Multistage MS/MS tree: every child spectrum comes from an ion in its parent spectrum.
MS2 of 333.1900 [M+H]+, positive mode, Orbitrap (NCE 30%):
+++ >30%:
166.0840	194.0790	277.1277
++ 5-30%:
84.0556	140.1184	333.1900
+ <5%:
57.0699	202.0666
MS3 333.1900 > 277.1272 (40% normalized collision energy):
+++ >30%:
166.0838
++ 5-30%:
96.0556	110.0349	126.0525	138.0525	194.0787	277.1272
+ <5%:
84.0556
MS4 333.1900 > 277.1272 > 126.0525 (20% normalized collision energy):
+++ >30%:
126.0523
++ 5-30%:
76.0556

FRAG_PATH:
C15H24F3N4O+ -(C4H8)-> C11H16F3N4O+ -(C7H9N3O)-> C4H7F3N+
{"formula": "C15H23F3N4O", "smiles": "CC(C)(C)n1cc(NC(=O)C2CCCN(CC(F)(F)F)C2)cn1"}
